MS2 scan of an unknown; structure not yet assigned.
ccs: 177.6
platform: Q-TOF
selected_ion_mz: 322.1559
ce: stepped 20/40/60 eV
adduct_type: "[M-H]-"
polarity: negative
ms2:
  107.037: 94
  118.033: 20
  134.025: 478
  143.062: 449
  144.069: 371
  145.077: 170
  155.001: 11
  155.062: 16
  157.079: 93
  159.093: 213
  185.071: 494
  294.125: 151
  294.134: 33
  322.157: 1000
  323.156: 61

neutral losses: C2H4 (ethylene) to 294.125
formula: C19H21N3O2
smiles: CCOc1ccccc1NC(=O)Cn1c(CC)nc2ccccc21
